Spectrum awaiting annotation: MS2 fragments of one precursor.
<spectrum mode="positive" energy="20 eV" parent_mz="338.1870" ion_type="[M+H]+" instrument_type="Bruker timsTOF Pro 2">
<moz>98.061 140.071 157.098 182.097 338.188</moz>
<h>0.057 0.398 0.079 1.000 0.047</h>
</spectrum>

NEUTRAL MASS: 337.1790
FORMULA: C20H23N3O2
GROUPS: amide; lactam; benzene ring; pyridine
SMILES: CC(NC(=O)CCN1CCCC1=O)c1ccc(-c2cccnc2)cc1
